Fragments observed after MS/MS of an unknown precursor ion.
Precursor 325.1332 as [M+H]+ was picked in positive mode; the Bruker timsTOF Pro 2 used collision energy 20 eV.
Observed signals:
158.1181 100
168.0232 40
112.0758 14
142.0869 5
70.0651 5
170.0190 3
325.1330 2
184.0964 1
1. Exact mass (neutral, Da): 324.1256
2. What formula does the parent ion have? C14H21N4O3S+
3. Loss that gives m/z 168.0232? C8H15NO2
4. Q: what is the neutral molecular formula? C14H20N4O3S
5. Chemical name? ethyl 3-{cyclopropyl[(5-cyclopropyl-1,3,4-thiadiazol-2-yl)carbamoyl]amino}propanoate
6. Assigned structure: c1(C2CC2)nnc(NC(=O)N(CCC(=O)OCC)C2CC2)s1
